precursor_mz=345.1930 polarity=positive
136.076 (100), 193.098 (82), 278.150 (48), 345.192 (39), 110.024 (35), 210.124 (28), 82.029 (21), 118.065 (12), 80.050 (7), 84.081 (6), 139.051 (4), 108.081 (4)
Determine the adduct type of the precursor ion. [M+H]+. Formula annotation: C18H24N4O3. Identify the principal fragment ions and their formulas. 278.150 C14H20N3O3+; 193.098 C10H13N2O2+; 136.076 C8H10NO+. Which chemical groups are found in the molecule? amide; piperidine. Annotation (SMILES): C(CCn1cccc1)C(=O)NC1CCCN(C(=O)c2cc(C)no2)C1. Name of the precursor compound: N-[(3R)-1-(3-methyl-1,2-oxazole-5-carbonyl)piperidin-3-yl]-4-(1H-pyrrol-1-yl)butanamide. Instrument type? Bruker timsTOF Pro 2. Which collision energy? stepped 20/40/60 eV. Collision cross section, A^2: 180.4.
